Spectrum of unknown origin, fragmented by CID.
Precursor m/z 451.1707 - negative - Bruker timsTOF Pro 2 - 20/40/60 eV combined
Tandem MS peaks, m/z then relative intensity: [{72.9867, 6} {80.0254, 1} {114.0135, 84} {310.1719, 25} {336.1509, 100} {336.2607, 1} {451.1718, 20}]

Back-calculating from [M-H]-, 451.1707 + 1.0073 yields a neutral mass of 452.1780 Da.
Taking C18H28N8O2S2 from the 238 candidates at 10 ppm (+0.7 ppm error, RDBE 9).
Fragment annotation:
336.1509 C15H22N5O2S-, loss of C3H5N3S
310.1719 C14H24N5OS-, loss of C4H3N3OS
114.0135 C3H4N3S-, loss of C15H23N5O2S
Candidate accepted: Cc1nnc(NC(=O)NCC2(C)CC(NC(=O)Nc3nnc(C)s3)CC(C)(C)C2)s1, C18H28N8O2S2.
